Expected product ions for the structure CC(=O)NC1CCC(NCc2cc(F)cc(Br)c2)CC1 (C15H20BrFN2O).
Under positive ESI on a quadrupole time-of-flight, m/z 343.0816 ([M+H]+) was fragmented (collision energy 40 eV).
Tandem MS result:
strong (>30%): 81.0704 98.0969 186.9554
medium (5-30%): 79.0548 140.1075 241.9984
weak (<5%): 108.0373 203.9828 284.0441
Ion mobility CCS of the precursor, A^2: 173.2
